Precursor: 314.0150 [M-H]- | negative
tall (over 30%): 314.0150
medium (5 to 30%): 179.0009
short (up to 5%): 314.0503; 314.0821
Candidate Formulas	C7H13F4NO4S2 (+0.2 ppm), C17H11Cl2NO (+1.6 ppm), C8H6F5N5OS (+3.0 ppm), C15H10ClN3OS (-3.3 ppm), C9H15Cl2F4NS (-5.0 ppm); 35 CHNOPSFCl formulas within 5 ppm
Formula	C15H10ClN3OS
Precursor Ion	C15H9ClN3OS-
Smiles	c1(C(=O)Nc2nc(-c3ccccc3)ns2)ccccc1Cl
Instrument	Orbitrap ID-X
Collision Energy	NCE 20%
